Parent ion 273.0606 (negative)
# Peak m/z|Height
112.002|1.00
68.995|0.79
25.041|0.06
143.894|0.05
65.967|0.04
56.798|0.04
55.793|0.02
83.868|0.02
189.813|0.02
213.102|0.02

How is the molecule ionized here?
[M-H]-
Possible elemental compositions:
C10H9F3N4O2 (+0.4 ppm), C12H18O3S2 (-6.8 ppm), C10H18ClF2O2P (-8.1 ppm); 38 CHNOPSFCl formulas within 10 ppm
Best-fit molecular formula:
C10H9F3N4O2
Fragment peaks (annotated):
68.995 CF3-
Resolved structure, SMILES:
CN1C(=O)CN(c2ccc(C(F)(F)F)nn2)CC1=O
Compound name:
1-methyl-4-[6-(trifluoromethyl)pyridazin-3-yl]piperazine-2,6-dione
Which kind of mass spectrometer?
Bruker timsTOF Pro 2
Which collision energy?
60 eV
CCS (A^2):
177.8
